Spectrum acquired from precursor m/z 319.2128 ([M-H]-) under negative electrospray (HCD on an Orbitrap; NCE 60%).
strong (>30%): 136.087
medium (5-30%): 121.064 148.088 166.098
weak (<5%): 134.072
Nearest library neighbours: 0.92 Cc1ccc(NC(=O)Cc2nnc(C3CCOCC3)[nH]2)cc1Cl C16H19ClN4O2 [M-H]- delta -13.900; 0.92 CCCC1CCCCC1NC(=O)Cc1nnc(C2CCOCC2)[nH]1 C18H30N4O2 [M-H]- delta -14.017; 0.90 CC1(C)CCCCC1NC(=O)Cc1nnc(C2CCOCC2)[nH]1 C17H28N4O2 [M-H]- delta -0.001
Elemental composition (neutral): C17H28N4O2
Peak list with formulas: 166.098 C8H12N3O-, 148.088 C8H10N3-, 136.087 C7H10N3-, 134.072 C7H8N3-, 121.064 C6H7N3-
Compound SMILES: O=C(Cc1nc(C2CCOCC2)n[nH]1)NCCCC1CCCC1
